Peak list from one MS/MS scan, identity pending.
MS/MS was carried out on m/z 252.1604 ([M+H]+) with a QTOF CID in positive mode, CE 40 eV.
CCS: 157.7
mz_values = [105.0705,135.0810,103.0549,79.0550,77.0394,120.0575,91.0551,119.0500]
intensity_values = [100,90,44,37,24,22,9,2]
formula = C14H21NO3
smiles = CCCN(CCc1ccc(OC)cc1)CC(=O)O
